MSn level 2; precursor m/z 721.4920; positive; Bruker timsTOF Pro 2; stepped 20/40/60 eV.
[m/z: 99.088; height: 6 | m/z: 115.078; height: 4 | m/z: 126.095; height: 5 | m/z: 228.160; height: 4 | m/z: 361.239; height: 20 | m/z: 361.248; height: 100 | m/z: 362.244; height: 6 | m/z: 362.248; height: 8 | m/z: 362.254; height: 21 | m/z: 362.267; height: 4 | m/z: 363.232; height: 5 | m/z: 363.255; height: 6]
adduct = [2M+H]+
neutral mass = 360.2413
formula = C21H32N2O3
precursor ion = C42H65N4O6+
rdbe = 7
smiles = CC(OCC1CCCCO1)C(=O)N1CCCN(Cc2ccccc2)CC1
